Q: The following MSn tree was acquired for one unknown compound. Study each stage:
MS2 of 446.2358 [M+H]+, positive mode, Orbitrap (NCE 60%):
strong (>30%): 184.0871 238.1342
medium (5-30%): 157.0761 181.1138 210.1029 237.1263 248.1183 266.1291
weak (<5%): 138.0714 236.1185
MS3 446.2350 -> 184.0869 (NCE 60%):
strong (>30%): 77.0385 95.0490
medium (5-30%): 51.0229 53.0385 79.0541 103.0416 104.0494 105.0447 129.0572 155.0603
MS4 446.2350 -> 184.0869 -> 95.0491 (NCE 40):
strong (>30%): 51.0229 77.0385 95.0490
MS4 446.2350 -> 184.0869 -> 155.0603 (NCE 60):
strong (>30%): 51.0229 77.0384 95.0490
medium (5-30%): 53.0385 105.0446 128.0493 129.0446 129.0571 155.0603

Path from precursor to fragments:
C26H29FN5O+ -(C15H19FN2O)-> C11H10N3+ -(CH3N)-> C10H7N2+
1. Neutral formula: C26H28FN5O
2. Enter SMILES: O=C(C1CCN(c2ccc(-c3ccccc3)nn2)CC1)N1CCN(c2ccccc2F)CC1
